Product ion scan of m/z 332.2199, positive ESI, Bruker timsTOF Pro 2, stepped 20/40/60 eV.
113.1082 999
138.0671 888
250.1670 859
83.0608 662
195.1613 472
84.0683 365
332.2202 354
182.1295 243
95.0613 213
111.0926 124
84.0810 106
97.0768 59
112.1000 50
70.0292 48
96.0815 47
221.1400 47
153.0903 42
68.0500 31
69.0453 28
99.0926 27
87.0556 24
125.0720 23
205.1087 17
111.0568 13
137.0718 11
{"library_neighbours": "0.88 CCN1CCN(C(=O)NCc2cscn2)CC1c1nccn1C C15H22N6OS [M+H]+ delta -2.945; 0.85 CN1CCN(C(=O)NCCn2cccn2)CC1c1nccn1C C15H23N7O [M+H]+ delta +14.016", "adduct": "[M+H]+", "formula": "C16H25N7O", "name": "4-ethyl-3-(1-methyl-1H-imidazol-2-yl)-N-[2-(1H-pyrazol-1-yl)ethyl]piperazine-1-carboxamide", "smiles": "CCN1CCN(C(=O)NCCn2cccn2)CC1c1nccn1C"}
